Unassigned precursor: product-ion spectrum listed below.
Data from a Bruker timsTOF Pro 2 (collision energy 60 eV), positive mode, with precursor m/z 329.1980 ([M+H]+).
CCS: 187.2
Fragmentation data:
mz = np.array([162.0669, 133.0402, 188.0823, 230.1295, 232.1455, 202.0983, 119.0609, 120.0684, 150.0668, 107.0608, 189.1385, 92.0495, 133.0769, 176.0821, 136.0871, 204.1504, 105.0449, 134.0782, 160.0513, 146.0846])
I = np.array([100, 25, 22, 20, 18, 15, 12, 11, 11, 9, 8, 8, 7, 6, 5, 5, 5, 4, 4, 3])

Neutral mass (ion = [M+H]+): 329.1980 - 1.0073 = 328.1907 Da.
Accurate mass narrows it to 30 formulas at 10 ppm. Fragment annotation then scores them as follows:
C18H24N4O2 +2.4 ppm, 99%
C13H25ClN8 +5.0 ppm, 97%
C10H29ClN8S -5.2 ppm, 52%
C11H21FN10O +7.1 ppm, 85%
C16H23F3N4 +9.9 ppm, 53%
The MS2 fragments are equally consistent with C18H24N4O2 and with C13H25ClN8; C18H24N4O2 is the formula (+2.4 ppm, RDBE 9).
Sub-formulas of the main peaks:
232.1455 C13H18N3O+, loss of C5H7NO
230.1295 C13H16N3O+, loss of C5H9NO
188.0823 C10H10N3O+, loss of C8H15NO
162.0669 C8H8N3O+, loss of C10H17NO
133.0402 C7H5N2O+, loss of C11H20N2O
Fragment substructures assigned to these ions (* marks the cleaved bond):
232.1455 *C(=O)NCc1ccc(N2CCC(C)CC2)nc1
230.1295 *C(=O)NCc1ccc(N2CCC(C)CC2)nc1
162.0669 *CNC(=O)NCc1ccc(*)nc1
133.0402 *C(=O)NCc1ccc(*)nc1
Taken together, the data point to CC1CCN(c2ccc(CNC(=O)NCc3ccco3)cn2)CC1 (C18H24N4O2).
